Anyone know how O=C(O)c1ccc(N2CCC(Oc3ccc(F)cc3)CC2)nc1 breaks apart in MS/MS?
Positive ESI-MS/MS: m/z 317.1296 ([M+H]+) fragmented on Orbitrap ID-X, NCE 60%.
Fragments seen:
| m/z | rel. int. | ion |
|---|---|---|
| 151.0501 | 999 | C7H7N2O2+ |
| 177.0660 | 414 | C9H9N2O2+ |
| 165.0659 | 319 | C8H9N2O2+ |
| 140.0341 | 216 |  |
| 163.0500 | 189 | C8H7N2O2+ |
| 133.0396 | 124 | C7H5N2O+ |
| 191.0817 | 122 | C10H11N2O2+ |
| 131.0601 | 93 | C8H7N2+ |
| 55.0540 | 74 | C4H7+ |
| 133.0756 | 74 | C8H9N2+ |
| 149.0706 | 67 | C8H9N2O+ |
| 124.0391 | 64 | C6H6NO2+ |
| 150.0546 | 60 | C8H8NO2+ |
| 205.0972 | 49 | C11H13N2O2+ |
| 132.0680 | 47 | C8H8N2+ |
| 67.0540 | 43 | C5H7+ |
| 123.0549 | 34 | C6H7N2O+ |
| 137.0468 | 31 |  |
| 152.0574 | 31 | C7H8N2O2+ |
